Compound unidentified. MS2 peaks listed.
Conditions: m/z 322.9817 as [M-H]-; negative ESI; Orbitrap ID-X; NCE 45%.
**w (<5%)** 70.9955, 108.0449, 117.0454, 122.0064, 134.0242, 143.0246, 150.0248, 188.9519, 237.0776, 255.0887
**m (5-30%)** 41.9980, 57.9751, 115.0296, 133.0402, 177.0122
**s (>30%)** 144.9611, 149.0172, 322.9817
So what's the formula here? C14H10Cl2N2OS. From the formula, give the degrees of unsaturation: 10. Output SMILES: Cc1sc(NC(=O)c2ccc(Cl)cc2Cl)c(C#N)c1C.
